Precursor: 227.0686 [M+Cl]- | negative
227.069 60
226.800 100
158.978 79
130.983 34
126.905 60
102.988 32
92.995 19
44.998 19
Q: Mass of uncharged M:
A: 192.0998
Q: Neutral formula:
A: C8H16O5
Q: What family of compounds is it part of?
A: Organic oxygen compounds > Organooxygen compounds > Carbohydrates and carbohydrate conjugates
Q: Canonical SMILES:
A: O1CC(O)C(O)C(O)C1CC(C)O
Q: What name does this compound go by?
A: Pro-xylane
Q: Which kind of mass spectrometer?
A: Orbitrap ID-X
Q: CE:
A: NCE 15/20/60 merged
